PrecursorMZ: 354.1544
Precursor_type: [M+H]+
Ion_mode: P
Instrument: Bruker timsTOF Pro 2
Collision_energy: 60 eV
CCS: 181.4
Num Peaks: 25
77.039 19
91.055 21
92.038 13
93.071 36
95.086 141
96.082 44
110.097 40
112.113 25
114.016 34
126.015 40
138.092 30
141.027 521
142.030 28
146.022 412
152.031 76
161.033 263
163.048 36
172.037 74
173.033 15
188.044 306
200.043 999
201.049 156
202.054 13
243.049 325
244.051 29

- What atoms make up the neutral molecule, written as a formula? C16H18F3N5O
- Which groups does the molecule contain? urea, pyridine, piperidine, trifluoromethyl
- Canonical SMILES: O=C(NCc1nnc2ccc(C(F)(F)F)cn12)N1CCCC2(CC2)C1
- Known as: N-{[6-(trifluoromethyl)-[1,2,4]triazolo[4,3-a]pyridin-3-yl]methyl}-5-azaspiro[2.5]octane-5-carboxamide
